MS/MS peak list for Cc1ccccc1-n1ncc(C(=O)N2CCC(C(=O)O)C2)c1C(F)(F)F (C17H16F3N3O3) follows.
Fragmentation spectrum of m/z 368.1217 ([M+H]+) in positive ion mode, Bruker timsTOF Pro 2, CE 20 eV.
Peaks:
30-100%: 253.059, 348.117, 368.122
0-5%: 350.111
Ion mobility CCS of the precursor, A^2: 178.6
